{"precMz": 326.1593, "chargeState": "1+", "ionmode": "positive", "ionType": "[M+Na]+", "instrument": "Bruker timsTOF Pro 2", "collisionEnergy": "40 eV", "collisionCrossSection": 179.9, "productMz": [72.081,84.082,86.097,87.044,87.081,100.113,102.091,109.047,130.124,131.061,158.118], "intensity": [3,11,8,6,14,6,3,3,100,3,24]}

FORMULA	C15H21N5O2
SMILES	CCOC(=O)C(C)(C)N(C)Cc1nnnn1-c1ccccc1
